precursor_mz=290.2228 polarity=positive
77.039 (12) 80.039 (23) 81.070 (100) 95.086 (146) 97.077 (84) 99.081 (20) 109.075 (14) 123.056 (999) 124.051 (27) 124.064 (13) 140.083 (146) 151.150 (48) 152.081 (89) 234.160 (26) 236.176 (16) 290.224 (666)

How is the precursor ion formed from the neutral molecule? [M+H-H2O]+
Candidate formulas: C17H29N3O2 (+0.4 ppm), C10H29N9S (-1.9 ppm), C12H30ClN7 (+3.1 ppm), C14H30FN3O3 (-3.4 ppm); 9 CHNOPSFCl formulas within 10 ppm
What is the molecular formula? C17H29N3O2
Write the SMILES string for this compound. Cc1cc(C(=O)NCC2(O)CCC(C(C)(C)C)CC2)n(C)n1
Instrument: Bruker timsTOF Pro 2
CE: 20/40/60 eV combined
Collision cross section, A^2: 176.0
